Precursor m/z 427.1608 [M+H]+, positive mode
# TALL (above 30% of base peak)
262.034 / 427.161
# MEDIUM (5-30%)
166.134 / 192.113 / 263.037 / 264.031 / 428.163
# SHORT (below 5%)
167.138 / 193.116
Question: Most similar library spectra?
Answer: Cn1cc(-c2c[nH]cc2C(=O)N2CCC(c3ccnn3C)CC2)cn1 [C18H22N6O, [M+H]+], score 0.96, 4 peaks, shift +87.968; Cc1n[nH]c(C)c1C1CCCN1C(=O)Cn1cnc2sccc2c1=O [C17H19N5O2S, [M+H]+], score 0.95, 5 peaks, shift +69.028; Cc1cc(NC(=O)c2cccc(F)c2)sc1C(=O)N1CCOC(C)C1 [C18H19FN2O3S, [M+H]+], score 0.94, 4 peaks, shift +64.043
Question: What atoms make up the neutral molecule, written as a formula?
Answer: C22H23FN4O2S
Question: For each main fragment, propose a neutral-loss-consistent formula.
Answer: 262.034 C13H9FNO2S+; 192.113 C10H14N3O+; 166.134 C9H16N3+
Question: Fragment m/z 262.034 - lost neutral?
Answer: C9H15N3
Question: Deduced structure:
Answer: Cc1cc(NC(=O)c2cccc(F)c2)sc1C(=O)N1CCCC(c2ccnn2C)C1
Question: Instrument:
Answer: Bruker timsTOF Pro 2
Question: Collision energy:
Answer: 20 eV
Question: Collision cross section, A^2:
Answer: 197.6
